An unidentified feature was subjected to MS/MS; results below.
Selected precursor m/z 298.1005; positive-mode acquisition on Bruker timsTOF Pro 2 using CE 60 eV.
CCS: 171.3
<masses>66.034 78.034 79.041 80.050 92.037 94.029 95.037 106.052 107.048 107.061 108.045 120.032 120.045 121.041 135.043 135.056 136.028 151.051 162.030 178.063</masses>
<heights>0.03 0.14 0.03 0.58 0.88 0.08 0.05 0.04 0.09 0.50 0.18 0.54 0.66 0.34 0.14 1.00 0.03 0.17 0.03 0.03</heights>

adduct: [M+H]+
formula: C13H13F2N3O3
smiles: COc1cnccc1-c1noc(C2CCC(F)(F)CO2)n1
